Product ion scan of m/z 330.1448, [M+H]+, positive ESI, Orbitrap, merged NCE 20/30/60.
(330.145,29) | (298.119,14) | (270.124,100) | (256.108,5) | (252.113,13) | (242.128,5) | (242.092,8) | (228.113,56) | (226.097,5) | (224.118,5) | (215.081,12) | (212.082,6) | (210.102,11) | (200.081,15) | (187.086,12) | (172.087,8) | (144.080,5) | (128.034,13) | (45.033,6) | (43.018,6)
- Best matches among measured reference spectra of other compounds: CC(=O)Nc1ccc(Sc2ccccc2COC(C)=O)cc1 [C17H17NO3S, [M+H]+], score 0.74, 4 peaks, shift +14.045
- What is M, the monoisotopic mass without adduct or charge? 329.1376
- Formula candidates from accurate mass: C17H19N3O4 (-0.1 ppm), C12H22F3N3O2S (-2.9 ppm), C11H25Cl2N5O2 (-3.1 ppm); 23 CHNOPSFCl formulas within 5 ppm
- Top-ranked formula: C17H19N3O4
- Best-matching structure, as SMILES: COCC(=O)N1CCCc2ccc(NC(=O)c3cc(C)on3)cc21
